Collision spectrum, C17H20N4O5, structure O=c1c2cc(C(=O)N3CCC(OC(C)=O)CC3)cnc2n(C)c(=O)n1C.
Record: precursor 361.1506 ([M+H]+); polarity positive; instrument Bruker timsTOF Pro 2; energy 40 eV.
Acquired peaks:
Peak m/z = 161.035, 190.062, 218.056
relative abundance = 11, 6, 100
label = C8H5N2O2+, C9H8N3O2+, C10H8N3O3+
Ion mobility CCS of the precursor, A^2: 191.0
